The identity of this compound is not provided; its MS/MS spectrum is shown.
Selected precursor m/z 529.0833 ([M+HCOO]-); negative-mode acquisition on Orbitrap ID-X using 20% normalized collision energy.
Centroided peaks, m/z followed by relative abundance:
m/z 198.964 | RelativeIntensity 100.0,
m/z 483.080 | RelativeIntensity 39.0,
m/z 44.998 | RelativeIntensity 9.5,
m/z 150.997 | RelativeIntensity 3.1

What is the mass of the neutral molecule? 484.0851. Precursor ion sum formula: C21H20F3N4O5S2-. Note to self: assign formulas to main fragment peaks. 483.080 C20H18F3N4O3S2-, 198.964 C6H3N2O2S2-. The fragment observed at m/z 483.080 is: C20H18F3N4O3S2-. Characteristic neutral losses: CH2O2 (formic acid from the adduct) to 483.080. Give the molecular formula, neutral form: C20H19F3N4O3S2. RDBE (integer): 12. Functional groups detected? amide; sulfonamide; benzene ring; piperidine; trifluoromethyl. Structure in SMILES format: O=C(NCc1cccc(C(F)(F)F)c1)C1CCN(S(=O)(=O)c2cccc3nsnc23)CC1.
